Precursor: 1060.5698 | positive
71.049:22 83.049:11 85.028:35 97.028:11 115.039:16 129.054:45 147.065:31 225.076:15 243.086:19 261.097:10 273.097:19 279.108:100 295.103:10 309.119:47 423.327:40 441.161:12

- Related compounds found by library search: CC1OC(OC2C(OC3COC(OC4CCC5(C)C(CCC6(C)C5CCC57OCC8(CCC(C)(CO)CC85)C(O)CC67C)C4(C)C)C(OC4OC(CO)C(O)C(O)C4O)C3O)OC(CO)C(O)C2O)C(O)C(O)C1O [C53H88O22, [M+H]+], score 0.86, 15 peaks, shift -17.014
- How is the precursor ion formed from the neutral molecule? [M+NH4]+
- What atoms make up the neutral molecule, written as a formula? C52H82O21
- Propose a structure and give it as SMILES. C=C1CCC2(C(=O)OC3OC(CO)C(O)C(O)C3O)CCC3(C)C(=CCC4C5(C)CCC(OC6OC(CO)C(OC7OC(C)C(O)C(O)C7O)C(OC7OCC(O)C(O)C7O)C6O)C(C)(C)C5CCC43C)C2C1
- Source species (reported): Euptelea polyandra
- Instrument: Orbitrap ID-X
- Energy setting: merged NCE 15/20/60
